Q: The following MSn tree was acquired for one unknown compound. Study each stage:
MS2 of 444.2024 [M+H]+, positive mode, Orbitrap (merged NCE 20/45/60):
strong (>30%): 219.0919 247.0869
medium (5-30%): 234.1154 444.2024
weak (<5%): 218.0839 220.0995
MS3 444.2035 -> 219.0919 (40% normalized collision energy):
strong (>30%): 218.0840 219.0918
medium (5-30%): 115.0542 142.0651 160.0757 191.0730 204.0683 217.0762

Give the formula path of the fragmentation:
C25H26N5O3+ -(C10H15N3O3)-> C15H11N2+
1. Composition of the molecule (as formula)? C25H25N5O3
2. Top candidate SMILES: Cc1ccc2nc(-c3cccnc3)cc(C(=O)N3CCCC3CC3(C)NC(=O)NC3=O)c2c1
